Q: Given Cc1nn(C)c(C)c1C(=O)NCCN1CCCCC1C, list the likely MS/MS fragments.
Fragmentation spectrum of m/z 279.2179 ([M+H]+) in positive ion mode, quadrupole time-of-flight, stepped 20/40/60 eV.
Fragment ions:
137.071	100
180.114	100
279.219	46
CCS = 168.7
